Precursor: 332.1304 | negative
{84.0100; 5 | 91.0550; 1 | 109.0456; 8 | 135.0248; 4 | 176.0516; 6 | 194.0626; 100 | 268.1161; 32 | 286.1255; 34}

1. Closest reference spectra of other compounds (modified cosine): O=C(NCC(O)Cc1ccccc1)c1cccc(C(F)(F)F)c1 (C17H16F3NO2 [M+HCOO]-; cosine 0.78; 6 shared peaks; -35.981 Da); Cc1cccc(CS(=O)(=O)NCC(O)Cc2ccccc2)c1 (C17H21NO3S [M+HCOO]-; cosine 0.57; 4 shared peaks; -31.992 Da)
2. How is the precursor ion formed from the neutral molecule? [M+HCOO]-
3. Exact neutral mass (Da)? 287.1322
4. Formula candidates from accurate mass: C17H18FNO2 (+0.1 ppm), C10H23FNO5P (+8.4 ppm), C15H17F4N (+8.7 ppm); 26 CHNOPSFCl formulas within 10 ppm
5. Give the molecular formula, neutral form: C17H18FNO2
6. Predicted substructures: amide, alcohol, benzene ring, aryl fluoride
7. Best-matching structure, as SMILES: C(O)(CNC(=O)Cc1ccc(F)cc1)Cc1ccccc1
8. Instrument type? Bruker timsTOF Pro 2
9. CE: 20/40/60 eV combined
10. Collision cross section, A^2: 179.7
